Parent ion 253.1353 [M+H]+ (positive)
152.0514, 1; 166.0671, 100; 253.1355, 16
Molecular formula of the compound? C13H17FN2O2
Product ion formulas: 166.0671 C9H9FNO+
SMILES: CN(C)c1ccc(C(=O)NC2CC(O)C2)c(F)c1
Which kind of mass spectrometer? Bruker timsTOF Pro 2
Which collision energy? 20 eV
CCS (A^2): 155.9
